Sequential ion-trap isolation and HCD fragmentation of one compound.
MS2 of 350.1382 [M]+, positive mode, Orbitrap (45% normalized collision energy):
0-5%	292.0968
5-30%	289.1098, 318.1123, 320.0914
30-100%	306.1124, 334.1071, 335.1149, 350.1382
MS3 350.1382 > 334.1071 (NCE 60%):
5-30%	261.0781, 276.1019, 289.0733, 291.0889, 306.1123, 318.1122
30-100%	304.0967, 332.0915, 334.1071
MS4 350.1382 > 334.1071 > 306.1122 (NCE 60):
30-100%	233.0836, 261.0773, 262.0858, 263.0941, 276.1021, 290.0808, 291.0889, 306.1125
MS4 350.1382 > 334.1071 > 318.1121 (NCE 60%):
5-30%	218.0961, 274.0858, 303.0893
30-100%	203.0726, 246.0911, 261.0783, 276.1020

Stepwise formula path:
C21H20NO4+ -(CH4)-> C20H16NO4+ -(CO)-> C19H16NO3+
C21H20NO4+ -(CH4)-> C20H16NO4+ -(O)-> C20H16NO3+
Q: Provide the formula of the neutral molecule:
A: C21H20NO4+
Q: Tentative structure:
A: COc1ccc2c(C)c3[n+](cc2c1OC)CCc1cc2c(cc1-3)OCO2
Q: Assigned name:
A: 13-Methylberberine
